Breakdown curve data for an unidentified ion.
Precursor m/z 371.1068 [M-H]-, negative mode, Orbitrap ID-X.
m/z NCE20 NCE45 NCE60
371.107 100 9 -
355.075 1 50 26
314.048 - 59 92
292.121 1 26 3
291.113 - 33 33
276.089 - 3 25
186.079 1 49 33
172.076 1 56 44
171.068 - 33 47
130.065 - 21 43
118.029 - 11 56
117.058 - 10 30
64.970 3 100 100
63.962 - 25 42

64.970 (HO2S-) becomes the base peak at high energy, while 371.107 (C19H19N2O4S-) holds that role at low energy.
Fragments	355.075 C18H15N2O4S-; 172.076 C11H10NO-; 130.065 C9H8N-; 118.029 C7H4NO-; 117.058 C8H7N-; 64.970 HO2S-; 63.962 O2S-
Formula	C19H20N2O4S
Name	4-(3,5-DIMETHYL-1,2-OXAZOL-4-YL)-N-[(4-METHOXYPHENYL)METHYL]BENZENE-1-SULFONAMIDE
Smiles	n1oc(C)c(-c2ccc(S(=O)(=O)NCc3ccc(OC)cc3)cc2)c1C
